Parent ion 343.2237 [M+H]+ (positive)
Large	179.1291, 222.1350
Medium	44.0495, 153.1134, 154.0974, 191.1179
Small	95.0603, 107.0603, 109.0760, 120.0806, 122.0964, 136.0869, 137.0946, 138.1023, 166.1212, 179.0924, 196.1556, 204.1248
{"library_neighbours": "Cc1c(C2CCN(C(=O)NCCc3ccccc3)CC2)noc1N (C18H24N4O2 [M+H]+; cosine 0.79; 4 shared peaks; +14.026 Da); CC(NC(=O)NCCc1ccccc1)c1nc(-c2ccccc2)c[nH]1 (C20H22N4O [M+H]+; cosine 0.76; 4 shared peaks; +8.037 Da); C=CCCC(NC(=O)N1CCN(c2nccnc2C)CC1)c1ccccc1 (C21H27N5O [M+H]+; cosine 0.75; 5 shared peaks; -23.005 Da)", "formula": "C18H26N6O", "fragments": "222.1350 C10H16N5O+, 191.1179 C11H15N2O+, 179.1291 C9H15N4+", "smiles": "n1c(N(C)C)cc(C)nc1NCCNC(=O)Nc1ccc(C)c(C)c1", "instrument": "Orbitrap ID-X", "collision_energy": "60% (normalized)"}
